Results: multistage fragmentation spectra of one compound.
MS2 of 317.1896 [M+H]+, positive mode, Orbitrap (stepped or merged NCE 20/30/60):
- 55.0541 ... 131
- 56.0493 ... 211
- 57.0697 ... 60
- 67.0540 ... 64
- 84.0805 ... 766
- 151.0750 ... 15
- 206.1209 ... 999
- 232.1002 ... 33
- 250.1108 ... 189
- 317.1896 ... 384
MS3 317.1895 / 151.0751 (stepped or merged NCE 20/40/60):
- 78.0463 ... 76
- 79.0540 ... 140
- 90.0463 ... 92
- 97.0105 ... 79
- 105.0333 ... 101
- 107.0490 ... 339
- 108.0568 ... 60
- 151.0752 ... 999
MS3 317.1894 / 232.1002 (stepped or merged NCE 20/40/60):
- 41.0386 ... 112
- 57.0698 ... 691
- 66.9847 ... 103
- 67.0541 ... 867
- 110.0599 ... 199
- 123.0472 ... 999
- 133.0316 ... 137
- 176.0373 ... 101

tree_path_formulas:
C15H29N2O3S+, minus C5H11N gives C10H18NO3S+
Formula	C15H28N2O3S
Smiles	CC(C)CS(=O)(=O)C1CCN(C(=O)NC2CCCC2)CC1
